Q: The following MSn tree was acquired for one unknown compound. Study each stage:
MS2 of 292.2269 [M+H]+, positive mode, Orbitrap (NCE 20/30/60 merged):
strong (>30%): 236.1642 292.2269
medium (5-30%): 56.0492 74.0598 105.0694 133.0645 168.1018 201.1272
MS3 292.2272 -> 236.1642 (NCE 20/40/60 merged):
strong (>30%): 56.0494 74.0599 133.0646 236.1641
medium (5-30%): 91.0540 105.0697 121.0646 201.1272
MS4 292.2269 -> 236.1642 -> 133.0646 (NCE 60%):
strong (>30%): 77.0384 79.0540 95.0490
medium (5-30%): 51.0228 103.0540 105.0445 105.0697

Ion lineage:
C18H30NO2+ -(C4H8)-> C14H22NO2+ -(C5H13NO)-> C9H9O+
Deduce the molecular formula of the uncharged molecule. C18H29NO2
Compound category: Benzenoids / Phenol ethers
Name: penbutolol
Report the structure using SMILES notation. CC(C)(C)NCC(O)COc1ccccc1C1CCCC1
